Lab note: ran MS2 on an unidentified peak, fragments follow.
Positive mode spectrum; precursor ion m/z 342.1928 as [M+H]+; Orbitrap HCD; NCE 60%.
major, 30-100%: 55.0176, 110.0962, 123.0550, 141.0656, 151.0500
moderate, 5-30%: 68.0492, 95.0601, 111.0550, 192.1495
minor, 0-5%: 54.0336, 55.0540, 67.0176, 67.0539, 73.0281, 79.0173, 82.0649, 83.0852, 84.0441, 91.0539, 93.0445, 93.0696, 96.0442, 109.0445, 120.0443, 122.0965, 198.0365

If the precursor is [M+H]+, then M = 342.1928 - 1.0073 = 341.1855 Da.
With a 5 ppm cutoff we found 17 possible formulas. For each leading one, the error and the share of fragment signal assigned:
C18H23N5O2 +1.0 ppm, 100%
C15H24FN5O3 -2.3 ppm, 100%
C16H28N3O3P -3.8 ppm, 100%
Tied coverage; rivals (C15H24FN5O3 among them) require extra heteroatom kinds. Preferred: C18H23N5O2, +1.0 ppm, RDBE 10.
Fragments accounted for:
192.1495 C11H18N3+, loss of C7H6N2O2
151.0500 C7H7N2O2+, loss of C11H17N3
123.0550 C6H7N2O+, loss of C12H17N3O
111.0550 C5H7N2O+, loss of C13H17N3O
110.0962 C7H12N+, loss of C11H12N4O2
Give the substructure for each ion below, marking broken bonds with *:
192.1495 *N1C2CCC1CC(n1cc(C)cn1)C2
151.0500 *C(=O)Cn1cnc(C)cc1=O
123.0550 *Cn1cnc(C)cc1=O
111.0550 *n1cnc(C)cc1=O
Output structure Cc1cnn(C2CC3CCC(C2)N3C(=O)Cn2cnc(C)cc2=O)c1, formula C18H23N5O2.
